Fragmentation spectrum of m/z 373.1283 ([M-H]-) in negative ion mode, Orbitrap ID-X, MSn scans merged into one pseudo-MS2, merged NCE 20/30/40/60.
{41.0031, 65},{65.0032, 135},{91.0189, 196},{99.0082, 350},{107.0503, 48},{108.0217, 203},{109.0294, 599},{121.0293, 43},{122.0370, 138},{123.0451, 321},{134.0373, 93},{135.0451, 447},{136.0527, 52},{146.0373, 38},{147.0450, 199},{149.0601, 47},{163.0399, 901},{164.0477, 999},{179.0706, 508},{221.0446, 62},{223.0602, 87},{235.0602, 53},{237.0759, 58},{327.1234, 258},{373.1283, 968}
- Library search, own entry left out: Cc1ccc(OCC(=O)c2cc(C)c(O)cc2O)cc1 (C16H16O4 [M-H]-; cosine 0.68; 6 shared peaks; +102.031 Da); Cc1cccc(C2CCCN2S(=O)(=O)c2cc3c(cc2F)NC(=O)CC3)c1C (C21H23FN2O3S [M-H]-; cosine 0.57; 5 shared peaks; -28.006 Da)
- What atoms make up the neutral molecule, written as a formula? C20H22O7
- Which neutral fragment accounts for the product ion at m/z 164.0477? C11H13O4
- What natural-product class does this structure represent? Shikimates and Phenylpropanoids; Lignans; Dibenzylbutyrolactone lignans
- Best-matching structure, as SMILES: COc1cc(CC2COC(=O)C2(O)Cc2ccc(O)c(OC)c2)ccc1O
- In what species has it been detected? Wikstroemia indica, Trachelospermum axillare, Bupleurum salicifolium, among others
